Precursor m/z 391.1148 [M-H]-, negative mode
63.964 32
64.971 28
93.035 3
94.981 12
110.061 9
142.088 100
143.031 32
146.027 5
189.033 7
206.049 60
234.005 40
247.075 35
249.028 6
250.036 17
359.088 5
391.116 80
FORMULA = C16H22F2N2O5S
PRECURSOR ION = C16H21F2N2O5S-
FRAGMENTS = 234.005 C8H6F2NO3S-; 206.049 C7H12NO4S-; 142.088 C7H12NO2-
GROUPS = ester, methoxy, sulfonamide, benzene ring, piperidine
SMILES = C1CC(C(=O)OC)CCN1S(=O)(=O)NC(C)c1ccc(OC(F)F)cc1
INSTRUMENT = Bruker timsTOF Pro 2
COLLISION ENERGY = 40 eV
CCS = 187.8
